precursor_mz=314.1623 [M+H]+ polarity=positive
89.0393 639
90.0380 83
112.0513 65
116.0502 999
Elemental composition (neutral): C16H19N5O2. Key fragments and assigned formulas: 116.0502 C8H6N+; 112.0513 C4H6N3O+; 89.0393 C7H5+. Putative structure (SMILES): CCCN(Cc1ccc(C#N)cc1)C(=O)Cn1ncn(C)c1=O. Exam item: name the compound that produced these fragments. N-[(4-cyanophenyl)methyl]-2-(4-methyl-5-oxo-4,5-dihydro-1H-1,2,4-triazol-1-yl)-N-propylacetamide. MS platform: Bruker timsTOF Pro 2. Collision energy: 60 eV.
